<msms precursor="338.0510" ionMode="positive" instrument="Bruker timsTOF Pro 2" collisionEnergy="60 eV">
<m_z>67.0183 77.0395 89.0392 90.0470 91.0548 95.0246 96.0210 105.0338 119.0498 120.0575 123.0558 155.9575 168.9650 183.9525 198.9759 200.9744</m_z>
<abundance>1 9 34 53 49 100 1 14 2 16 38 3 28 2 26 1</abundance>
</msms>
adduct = [M+H]+
formula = C14H16BrN3O2
fragments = 123.0558 C6H7N2O+, 95.0246 C4H3N2O+, 91.0548 C7H7+, 90.0470 C7H6+, 89.0392 C7H5+
smiles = CCn1ccc(C(=O)NCc2cc(Br)cc(OC)c2)n1
